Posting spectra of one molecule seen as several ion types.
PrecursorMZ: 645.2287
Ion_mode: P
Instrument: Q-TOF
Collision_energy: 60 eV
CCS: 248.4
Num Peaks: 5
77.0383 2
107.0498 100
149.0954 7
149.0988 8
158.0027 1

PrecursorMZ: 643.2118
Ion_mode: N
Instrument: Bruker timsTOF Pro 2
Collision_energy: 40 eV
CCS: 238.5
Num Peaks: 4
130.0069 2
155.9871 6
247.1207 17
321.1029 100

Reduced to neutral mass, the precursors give 322.1107 from 645.2287 as [2M+H]+; 322.1095 from 643.2118 as [2M-H]-.
Candidate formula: C14H18N4O3S
Annotated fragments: from the [2M-H]- precursor, 321.1029 C14H17N4O3S-; 155.9871 C4H2N3O2S-
Proper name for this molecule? 2-[(5-oxo-4,5-dihydro-1H-1,2,4-triazol-3-yl)sulfanyl]-N-{[4-(propan-2-yloxy)phenyl]methyl}acetamide
Predicted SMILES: CC(C)Oc1ccc(CNC(=O)CSc2n[nH]c(=O)[nH]2)cc1
